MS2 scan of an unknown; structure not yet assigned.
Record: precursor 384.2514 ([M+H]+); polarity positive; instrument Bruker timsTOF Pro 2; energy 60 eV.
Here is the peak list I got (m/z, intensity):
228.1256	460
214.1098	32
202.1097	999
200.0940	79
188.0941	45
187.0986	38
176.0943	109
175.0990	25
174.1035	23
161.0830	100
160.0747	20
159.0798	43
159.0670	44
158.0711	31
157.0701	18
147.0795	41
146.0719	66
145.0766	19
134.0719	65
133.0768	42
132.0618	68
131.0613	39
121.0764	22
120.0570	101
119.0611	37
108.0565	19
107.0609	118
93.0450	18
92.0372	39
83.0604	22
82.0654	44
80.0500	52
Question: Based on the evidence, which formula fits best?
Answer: C20H29N7O
Question: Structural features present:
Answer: amide; tertiary amine; piperazine; pyrazole
Question: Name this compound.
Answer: N-cyclohexyl-2-{4-[6-(3-methyl-1H-pyrazol-1-yl)pyridazin-3-yl]piperazin-1-yl}acetamide
Question: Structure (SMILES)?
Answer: c1cn(-c2ccc(N3CCN(CC(=O)NC4CCCCC4)CC3)nn2)nc1C
